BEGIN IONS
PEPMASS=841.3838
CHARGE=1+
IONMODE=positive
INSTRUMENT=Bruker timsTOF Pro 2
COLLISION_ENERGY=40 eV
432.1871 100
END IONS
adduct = [2M+Na]+
neutral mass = 409.1977
formula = C21H26F3N3O2
